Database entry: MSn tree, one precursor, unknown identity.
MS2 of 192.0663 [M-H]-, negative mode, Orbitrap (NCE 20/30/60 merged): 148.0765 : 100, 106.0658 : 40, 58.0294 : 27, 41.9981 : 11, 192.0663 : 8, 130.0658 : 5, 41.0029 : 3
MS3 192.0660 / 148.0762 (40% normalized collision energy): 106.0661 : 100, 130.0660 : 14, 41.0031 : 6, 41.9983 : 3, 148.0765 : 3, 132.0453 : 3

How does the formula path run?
C10H10NO3-, minus CO2 gives C9H10NO-
Q: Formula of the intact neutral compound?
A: C10H11NO3
Q: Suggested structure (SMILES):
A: CC(=O)Nc1cccc(C(=O)O)c1C
Q: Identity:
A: 3-ACETAMIDO-2-METHYLBENZOIC ACID
